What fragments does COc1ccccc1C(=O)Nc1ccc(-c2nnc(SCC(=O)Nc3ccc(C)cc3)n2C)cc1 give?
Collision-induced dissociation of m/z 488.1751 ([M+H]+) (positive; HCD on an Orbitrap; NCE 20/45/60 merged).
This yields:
120.081/3% = C8H10N+
121.028/2% = C7H5O2+
135.044/100% = C8H7O2+
206.062/2% = C9H10N4S+
254.081/28%
308.103/22%
339.091/2% = C17H15N4O2S+
341.106/6% = C17H17N4O2S+
381.102/20% = C19H17N4O3S+
488.175/69% = C26H26N5O3S+
